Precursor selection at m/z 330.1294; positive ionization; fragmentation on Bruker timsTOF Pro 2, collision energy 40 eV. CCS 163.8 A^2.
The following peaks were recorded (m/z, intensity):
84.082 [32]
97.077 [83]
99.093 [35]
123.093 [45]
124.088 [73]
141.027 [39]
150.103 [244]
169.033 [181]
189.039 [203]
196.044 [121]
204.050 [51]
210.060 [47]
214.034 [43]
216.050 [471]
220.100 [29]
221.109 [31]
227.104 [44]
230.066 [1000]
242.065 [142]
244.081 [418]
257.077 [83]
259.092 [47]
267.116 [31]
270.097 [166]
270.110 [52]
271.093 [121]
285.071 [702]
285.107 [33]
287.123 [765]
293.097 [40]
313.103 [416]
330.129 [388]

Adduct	[M+H]+
Formula	C12H14F3N7O
Smiles	NC(=O)N1CCCN(c2ccc3nnc(C(F)(F)F)n3n2)CC1
